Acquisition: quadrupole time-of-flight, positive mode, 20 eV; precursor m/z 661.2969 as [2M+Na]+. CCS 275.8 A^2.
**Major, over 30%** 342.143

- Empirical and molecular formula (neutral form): C16H21N3O4
- Top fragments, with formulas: 342.143 C16H21N3NaO4+
